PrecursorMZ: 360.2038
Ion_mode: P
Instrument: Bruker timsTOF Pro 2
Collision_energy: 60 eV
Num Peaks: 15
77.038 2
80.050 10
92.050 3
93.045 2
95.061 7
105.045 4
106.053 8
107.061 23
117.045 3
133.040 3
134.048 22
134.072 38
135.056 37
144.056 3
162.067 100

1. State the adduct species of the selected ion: [M+H]+
2. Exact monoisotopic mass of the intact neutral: 359.1957
3. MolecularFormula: C18H25N5O3
4. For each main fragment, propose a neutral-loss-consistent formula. 162.067 C8H8N3O+; 135.056 C7H7N2O+; 134.072 C7H8N3+; 107.061 C6H7N2+; 106.053 C6H6N2+; 105.045 C6H5N2+; 95.061 C5H7N2+; 80.050 C5H6N+
5. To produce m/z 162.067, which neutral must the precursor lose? C10H18N2O2
6. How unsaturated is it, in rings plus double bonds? 9
7. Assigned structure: Cc1nn(CC(=O)NC(=O)NC2CCCC(C)C2C)c(=O)c(C#N)c1C
8. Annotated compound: 1-[2-(5-cyano-3,4-dimethyl-6-oxo-1,6-dihydropyridazin-1-yl)acetyl]-3-(2,3-dimethylcyclohexyl)urea
